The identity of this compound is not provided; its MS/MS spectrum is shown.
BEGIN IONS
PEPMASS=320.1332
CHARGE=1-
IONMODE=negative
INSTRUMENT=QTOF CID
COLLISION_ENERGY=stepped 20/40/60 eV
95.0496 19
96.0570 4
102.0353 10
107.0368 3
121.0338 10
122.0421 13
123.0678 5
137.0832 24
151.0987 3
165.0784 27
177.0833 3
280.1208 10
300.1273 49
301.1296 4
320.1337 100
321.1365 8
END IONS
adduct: [M-H]-
neutral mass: 321.1401
precursor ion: C15H16F2N5O-
fragments: 300.1273 C15H15FN5O-, 280.1208 C15H14N5O-, 165.0784 C7H9N4O-, 137.0832 C6H9N4-, 102.0353 C7H4N-
neutral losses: FH (hydrogen fluoride) to 300.1273
formula: C15H17F2N5O
rdbe: 9
smiles: Cc1nnc2n1CC(C(=O)Nc1ccc(C(F)F)cc1)N(C)C2
